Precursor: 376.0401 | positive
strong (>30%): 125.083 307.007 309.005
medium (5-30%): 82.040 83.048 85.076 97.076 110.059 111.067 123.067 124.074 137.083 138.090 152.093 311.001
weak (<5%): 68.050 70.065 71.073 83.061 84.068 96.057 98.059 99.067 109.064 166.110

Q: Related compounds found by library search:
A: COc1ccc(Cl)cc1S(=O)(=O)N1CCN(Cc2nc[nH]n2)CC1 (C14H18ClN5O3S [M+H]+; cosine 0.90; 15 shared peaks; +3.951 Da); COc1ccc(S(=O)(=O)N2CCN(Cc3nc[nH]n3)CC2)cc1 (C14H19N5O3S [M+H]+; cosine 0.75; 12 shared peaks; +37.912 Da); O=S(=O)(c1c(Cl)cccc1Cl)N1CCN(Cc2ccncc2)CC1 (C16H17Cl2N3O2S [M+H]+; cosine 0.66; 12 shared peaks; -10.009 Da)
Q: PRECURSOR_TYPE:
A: [M+H]+
Q: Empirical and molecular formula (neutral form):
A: C13H15Cl2N5O2S
Q: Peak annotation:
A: 307.007 C11H13Cl2N2O2S+, 137.083 C6H9N4+, 125.083 C5H9N4+, 111.067 C4H7N4+, 97.076 C5H9N2+
Q: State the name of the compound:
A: 1-(2,5-dichlorobenzenesulfonyl)-4-[(1H-1,2,4-triazol-3-yl)methyl]piperazine
Q: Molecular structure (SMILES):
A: O=S(=O)(c1cc(Cl)ccc1Cl)N1CCN(Cc2nc[nH]n2)CC1
Q: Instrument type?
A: Bruker timsTOF Pro 2
Q: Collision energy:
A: 40 eV
Q: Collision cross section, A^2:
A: 184.4
